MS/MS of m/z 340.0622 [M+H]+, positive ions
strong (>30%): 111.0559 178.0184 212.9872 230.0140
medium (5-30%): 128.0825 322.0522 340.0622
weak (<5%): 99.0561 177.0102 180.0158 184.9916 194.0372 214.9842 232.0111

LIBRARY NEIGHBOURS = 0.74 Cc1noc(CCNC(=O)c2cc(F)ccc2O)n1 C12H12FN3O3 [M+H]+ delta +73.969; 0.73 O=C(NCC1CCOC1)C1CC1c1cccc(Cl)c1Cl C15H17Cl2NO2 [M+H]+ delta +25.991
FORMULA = C15H15Cl2N3O2
FRAGMENTS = 230.0140 C10H10Cl2NO+; 212.9872 C10H7Cl2O+; 111.0559 C5H7N2O+
SMILES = Cc1noc(CCNC(=O)C2CC2c2cccc(Cl)c2Cl)n1
INSTRUMENT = Bruker timsTOF Pro 2
COLLISION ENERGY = 20 eV
CCS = 176.6
